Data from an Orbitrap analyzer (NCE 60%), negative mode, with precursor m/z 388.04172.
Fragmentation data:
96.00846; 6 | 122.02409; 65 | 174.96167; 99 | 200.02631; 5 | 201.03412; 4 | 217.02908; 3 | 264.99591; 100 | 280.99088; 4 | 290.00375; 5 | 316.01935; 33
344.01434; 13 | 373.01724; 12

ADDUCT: [M-H]-
NEUTRAL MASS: 389.0489
FORMULA: C19H16ClNO4S
RDBE: 12
SMILES: COc1ccc(Oc2ccc(NS(=O)(=O)c3ccc(Cl)cc3)cc2)cc1
